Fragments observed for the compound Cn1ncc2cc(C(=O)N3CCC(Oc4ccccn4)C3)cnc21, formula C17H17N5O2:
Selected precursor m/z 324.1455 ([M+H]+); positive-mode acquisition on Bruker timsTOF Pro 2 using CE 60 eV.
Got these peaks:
M/Z:
78.035; 91.030; 96.045; 105.045; 106.040; 117.033; 132.056; 160.052
Rel. Int.:
9; 5; 4; 10; 2; 4; 100; 48
CCS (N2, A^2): 175.0
